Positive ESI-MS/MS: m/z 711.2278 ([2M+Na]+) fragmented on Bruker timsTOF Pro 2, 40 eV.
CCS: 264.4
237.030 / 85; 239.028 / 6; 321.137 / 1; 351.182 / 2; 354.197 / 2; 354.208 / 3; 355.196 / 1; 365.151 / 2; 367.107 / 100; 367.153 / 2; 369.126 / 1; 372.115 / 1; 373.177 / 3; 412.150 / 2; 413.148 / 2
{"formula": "C18H20N2O3S", "fragments": "237.030 C8H10N2NaO3S+", "smiles": "O=C(C)Nc1ccc(S(=O)(=O)NC2CCc3cc(C)ccc32)cc1"}
